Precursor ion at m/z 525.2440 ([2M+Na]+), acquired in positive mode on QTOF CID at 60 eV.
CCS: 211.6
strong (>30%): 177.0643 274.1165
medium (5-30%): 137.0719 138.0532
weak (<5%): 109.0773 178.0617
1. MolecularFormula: C12H17N3O3
2. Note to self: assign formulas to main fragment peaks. 274.1165 C12H17N3NaO3+, 138.0532 C5H9NNaO2+, 137.0719 C7H9N2O+
3. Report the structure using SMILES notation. Cn1ccc(CCC(=O)N2CCCC2C(=O)O)n1
